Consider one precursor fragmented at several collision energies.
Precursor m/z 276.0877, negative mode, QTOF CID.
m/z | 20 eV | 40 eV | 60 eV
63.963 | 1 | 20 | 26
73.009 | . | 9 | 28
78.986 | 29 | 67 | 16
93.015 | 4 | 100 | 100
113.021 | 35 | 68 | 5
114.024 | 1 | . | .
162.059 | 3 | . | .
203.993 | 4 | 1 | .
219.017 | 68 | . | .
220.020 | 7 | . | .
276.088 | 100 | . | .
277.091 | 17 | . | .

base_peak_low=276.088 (C12H16F2NO2S-); base_peak_high=93.015 (C6H2F-)
Precursor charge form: [M-H]-
Interpreted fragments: 219.017 C8H7F2NO2S-; 113.021 C6H3F2-; 93.015 C6H2F-; 78.986 CH3O2S-; 73.009 C6H-; 63.963 O2S-
From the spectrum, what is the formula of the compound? C12H17F2NO2S
Can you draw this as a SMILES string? CC(C)(C)C(NS(C)(=O)=O)c1ccc(F)cc1F
